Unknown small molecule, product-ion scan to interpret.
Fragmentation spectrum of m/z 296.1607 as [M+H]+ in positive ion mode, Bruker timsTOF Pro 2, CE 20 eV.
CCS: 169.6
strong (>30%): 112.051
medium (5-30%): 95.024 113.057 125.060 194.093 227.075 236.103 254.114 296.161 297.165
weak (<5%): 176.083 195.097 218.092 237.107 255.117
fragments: 254.114 C11H16N3O4+; 236.103 C11H14N3O3+; 194.093 C9H12N3O2+; 112.051 C4H6N3O+; 95.024 C4H3N2O+
neutral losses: C3H6 (propene) to 254.114
formula: C14H21N3O4
rdbe: 6
groups: carboxylic acid; amide; pyrazole
smiles: CC(C)n1nccc1C(=O)NC1(CC(=O)O)CCOCC1
